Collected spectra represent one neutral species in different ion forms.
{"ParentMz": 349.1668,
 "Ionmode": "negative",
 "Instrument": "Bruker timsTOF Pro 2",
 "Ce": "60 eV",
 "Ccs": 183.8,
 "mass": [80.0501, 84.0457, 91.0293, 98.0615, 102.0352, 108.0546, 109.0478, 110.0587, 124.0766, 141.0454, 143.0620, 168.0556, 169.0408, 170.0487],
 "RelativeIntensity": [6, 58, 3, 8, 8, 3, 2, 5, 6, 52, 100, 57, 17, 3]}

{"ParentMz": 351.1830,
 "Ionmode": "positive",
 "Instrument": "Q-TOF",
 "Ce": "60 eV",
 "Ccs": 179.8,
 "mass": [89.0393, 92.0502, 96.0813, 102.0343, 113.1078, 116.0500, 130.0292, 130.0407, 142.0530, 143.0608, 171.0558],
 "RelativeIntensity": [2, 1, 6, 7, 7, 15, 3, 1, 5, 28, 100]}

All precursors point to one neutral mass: 350.1741 from 349.1668 as [M-H]-; 350.1757 from 351.1830 as [M+H]+.
Predicted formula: C20H22N4O2. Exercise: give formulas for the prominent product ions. from the [M+H]+ precursor, 171.0558 C10H7N2O+, 143.0608 C9H7N2+, 116.0500 C8H6N+, 113.1078 C6H13N2+, 102.0343 C7H4N+. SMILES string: O=C(C1CC1)N1CC2CCC(C1)N2C(=O)c1ccccc1-c1ncc[nH]1.
